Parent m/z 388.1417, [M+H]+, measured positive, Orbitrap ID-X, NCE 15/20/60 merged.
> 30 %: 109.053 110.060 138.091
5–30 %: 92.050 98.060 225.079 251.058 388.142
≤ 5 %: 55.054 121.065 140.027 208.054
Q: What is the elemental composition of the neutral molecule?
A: C20H22ClN3O3
Q: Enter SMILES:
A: CCOc1ccccc1NC(=O)NCC1CC(=O)N(c2ccc(Cl)cc2)C1
